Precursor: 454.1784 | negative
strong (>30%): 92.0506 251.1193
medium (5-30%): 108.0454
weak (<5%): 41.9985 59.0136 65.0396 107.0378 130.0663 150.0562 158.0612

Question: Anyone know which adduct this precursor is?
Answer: [M-H]-
Question: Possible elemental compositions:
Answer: C27H25N3O4 (+2.6 ppm), C12H29F4N9OS2 (-3.5 ppm), C24H29ClF3NO2 (+3.9 ppm); 95 CHNOPSFCl formulas within 5 ppm
Question: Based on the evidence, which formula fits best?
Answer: C27H25N3O4
Question: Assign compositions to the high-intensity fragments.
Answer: 251.1193 C16H15N2O-, 150.0562 C8H8NO2-, 108.0454 C6H6NO-, 107.0378 C6H5NO-, 92.0506 C6H6N-
Question: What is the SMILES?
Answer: CC(=O)N1CC(C(=O)N2c3ccccc3CCC2C(=O)Nc2ccccc2)Oc2ccccc21
Question: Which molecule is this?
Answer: 1-(4-acetyl-3,4-dihydro-2H-1,4-benzoxazine-2-carbonyl)-N-phenyl-1,2,3,4-tetrahydroquinoline-2-carboxamide
Question: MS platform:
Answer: Orbitrap ID-X, MSn scans merged into one pseudo-MS2
Question: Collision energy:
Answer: stepped or merged NCE 15/20/40/60
